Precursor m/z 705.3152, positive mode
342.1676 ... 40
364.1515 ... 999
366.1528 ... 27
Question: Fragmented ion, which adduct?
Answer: [2M+Na]+
Question: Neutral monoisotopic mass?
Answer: 341.1627
Question: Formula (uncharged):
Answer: C20H23NO4
Question: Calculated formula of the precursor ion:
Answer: C40H46N2NaO8+
Question: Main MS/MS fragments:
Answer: 364.1515 C20H23NNaO4+
Question: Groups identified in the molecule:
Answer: amide, methoxy, benzene ring
Question: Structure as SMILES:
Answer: COc1cc2c(cc1OC)CCN(C(=O)COc1ccccc1)CC2
Question: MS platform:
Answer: Bruker timsTOF Pro 2
Question: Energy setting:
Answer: 60 eV
Question: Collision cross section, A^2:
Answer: 254.5
